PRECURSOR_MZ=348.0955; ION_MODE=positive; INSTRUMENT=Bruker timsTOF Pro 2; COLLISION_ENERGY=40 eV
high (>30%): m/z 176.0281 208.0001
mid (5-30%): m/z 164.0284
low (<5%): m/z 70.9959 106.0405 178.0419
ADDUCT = [M+H]+
FRAGMENTS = 208.0001 C8H6N3S2+, 176.0281 C8H6N3S+, 164.0284 C7H6N3S+
FORMULA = C15H17N5OS2
RDBE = 10
SMILES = CC(C)(C)c1nnc(CSCc2csc(-c3ncccn3)n2)o1
